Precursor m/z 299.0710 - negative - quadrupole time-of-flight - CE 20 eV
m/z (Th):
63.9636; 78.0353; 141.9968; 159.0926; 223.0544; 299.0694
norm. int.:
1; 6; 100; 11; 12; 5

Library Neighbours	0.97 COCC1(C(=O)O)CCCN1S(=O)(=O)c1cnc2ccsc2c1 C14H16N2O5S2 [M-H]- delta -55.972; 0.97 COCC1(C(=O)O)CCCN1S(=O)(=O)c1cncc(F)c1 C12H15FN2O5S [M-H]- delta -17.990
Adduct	[M-H]-
Candidate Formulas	C8H12F4N6S (+0.8 ppm), C12H16N2O5S (+0.9 ppm), C10H10F6N4 (-9.0 ppm); 59 CHNOPSFCl formulas within 10 ppm
Formula	C12H16N2O5S
Groups	carboxylic acid, methoxy, sulfonamide, pyridine, pyrrolidine
Smiles	O=S(=O)(c1cccnc1)N1CCCC1(COC)C(=O)O
Name	2-(methoxymethyl)-1-(pyridine-3-sulfonyl)pyrrolidine-2-carboxylic acid
